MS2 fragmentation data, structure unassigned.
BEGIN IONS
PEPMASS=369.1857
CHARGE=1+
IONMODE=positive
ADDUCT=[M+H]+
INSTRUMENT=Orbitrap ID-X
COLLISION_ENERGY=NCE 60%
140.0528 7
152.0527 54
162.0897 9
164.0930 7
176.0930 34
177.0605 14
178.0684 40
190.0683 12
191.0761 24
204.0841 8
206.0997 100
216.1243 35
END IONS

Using [M+H]+, the arithmetic 369.1857 - 1.0073 gives 368.1784 Da for M.
Within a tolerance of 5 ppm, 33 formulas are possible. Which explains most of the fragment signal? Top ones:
C19H24N6S +0.3 ppm, 100%
C16H25FN6OS -2.8 ppm, 100%
C18H28N2O4S +3.9 ppm, 75%
C18H29ClN4S -4.7 ppm, 78%
Candidate C19H24N6S preferred (+0.3 ppm, RDBE 11); candidates such as C16H25FN6OS achieve the same coverage only with more heteroatom kinds.
Major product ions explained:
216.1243 C11H14N5+, loss of C8H11NS
206.0997 C12H16NS+, loss of C7H9N5
178.0684 C10H12NS+, loss of C9H13N5
176.0930 C8H10N5+, loss of C11H15NS
152.0527 C8H10NS+, loss of C11H15N5
Fragment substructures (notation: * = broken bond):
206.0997 *CCCC(C*)c1nc2c(s1)CCCC2
152.0527 *C(*)c1nc2c(s1)CCCC2
Verdict: CCc1cc(N2CCCC(c3nc4c(s3)CCCC4)C2)n2ncnc2n1 (formula C19H24N6S).
